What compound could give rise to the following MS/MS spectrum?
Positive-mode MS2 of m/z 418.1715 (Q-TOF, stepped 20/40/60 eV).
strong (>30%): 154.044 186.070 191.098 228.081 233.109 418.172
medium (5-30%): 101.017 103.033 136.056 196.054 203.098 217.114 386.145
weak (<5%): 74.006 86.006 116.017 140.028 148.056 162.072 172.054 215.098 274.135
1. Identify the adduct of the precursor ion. [M+H]+
2. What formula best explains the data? C20H24FN5O2S
3. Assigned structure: c1(N2CCOCC2c2c(C)nn(-c3ccccc3F)c2C)nc(CCOC)ns1
